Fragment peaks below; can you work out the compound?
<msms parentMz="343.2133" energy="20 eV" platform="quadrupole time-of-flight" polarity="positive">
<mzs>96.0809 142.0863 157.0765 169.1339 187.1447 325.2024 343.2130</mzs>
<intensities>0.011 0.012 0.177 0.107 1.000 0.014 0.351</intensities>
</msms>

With [M+H]+ as the ion type, we get M = 343.2133 - 1.0073 = 342.2060.
Against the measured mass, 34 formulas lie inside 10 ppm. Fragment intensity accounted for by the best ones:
C10H28FN8O2P +1.0 ppm, 100%
C19H26N4O2 +1.3 ppm, 100%
C16H27FN4O3 -2.0 ppm, 87%
C9H24F2N10O2 +2.5 ppm, 100%
C17H31N2O3P -3.5 ppm, 87%
Candidate C19H26N4O2 preferred (+1.3 ppm, RDBE 9); candidates such as C9H24F2N10O2 achieve the same coverage only with more heteroatom kinds.
Fragment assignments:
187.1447 C9H19N2O2+, loss of C10H8N2
169.1339 C9H17N2O+, loss of C10H10N2O
157.0765 C10H9N2+, loss of C9H18N2O2
Each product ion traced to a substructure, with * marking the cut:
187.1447 *N1CCCC(O)(CC(=O)N(C)C)C1
169.1339 *N1CCCC(*)(CC(=O)N(C)C)C1
157.0765 *Cc1c[nH]nc1-c1ccccc1
These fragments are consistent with 2-{3-hydroxy-1-[(3-phenyl-1H-pyrazol-4-yl)methyl]piperidin-3-yl}-N,N-dimethylacetamide, C19H26N4O2 (CN(C)C(=O)CC1(O)CCCN(Cc2c[nH]nc2-c2ccccc2)C1).
